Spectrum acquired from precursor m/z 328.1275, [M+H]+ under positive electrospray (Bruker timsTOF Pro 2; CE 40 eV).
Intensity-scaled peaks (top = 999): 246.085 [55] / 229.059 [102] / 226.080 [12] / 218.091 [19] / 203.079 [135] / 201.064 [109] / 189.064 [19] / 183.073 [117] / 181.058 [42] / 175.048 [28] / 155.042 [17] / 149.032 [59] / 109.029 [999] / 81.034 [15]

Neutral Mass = 327.1195
Precursor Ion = C15H17F3N3O2+
Fragments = 203.079 C9H10F3N2+, 183.073 C9H9F2N2+, 109.029 C6H5O2+
Formula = C15H16F3N3O2
Rdbe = 8
Groups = amide, piperidine, furan, pyrazole, trifluoromethyl
Smiles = Cc1ccoc1C(=O)N1CCCC(c2cc(C(F)(F)F)[nH]n2)C1
